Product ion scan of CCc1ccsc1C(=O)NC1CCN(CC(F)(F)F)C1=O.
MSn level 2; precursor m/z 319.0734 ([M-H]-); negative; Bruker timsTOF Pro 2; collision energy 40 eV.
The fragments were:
| m/z | rel. int. | ion |
|---|---|---|
| 82.9962 | 19 | C4H3S- |
| 91.0309 | 2 |  |
| 96.0022 | 2 |  |
| 110.0224 | 39 | C3H3F3N- |
| 111.0276 | 100 | C6H7S- |
| 126.0176 | 3 | C3H3F3NO- |
| 131.0438 | 5 |  |
| 139.0301 | 3 |  |
| 187.0321 | 21 | C7H5F2N2O2- |
| 207.0392 | 11 | C7H6F3N2O2- |
Collision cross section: 169.2
